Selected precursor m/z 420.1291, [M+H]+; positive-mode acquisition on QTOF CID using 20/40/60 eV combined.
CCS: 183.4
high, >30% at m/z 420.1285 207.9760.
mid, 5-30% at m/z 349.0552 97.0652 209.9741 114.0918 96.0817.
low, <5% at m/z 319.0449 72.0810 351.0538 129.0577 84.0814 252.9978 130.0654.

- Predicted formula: C20H26BrN3O2
- Translate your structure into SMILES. C1CCN(C2(CNC(=O)Cc3c[nH]c4cccc(Br)c34)CCOCC2)C1
